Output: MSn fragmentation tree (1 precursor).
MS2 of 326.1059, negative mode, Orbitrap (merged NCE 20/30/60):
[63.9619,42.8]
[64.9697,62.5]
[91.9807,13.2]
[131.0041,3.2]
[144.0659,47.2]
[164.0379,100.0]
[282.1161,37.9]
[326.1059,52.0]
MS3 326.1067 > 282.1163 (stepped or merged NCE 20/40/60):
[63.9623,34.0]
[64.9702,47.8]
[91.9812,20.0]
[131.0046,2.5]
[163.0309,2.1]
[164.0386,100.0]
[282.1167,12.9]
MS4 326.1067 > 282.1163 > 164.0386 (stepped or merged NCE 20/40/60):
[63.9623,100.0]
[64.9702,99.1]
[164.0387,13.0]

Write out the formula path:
C15H20NO5S- -(CO2)-> C14H20NO3S- -(C9H10)-> C5H10NO3S-
adduct	[M-H]-
formula	C15H21NO5S
smiles	COC1(C(=O)O)CCN(S(=O)(=O)Cc2c(C)cccc2C)C1
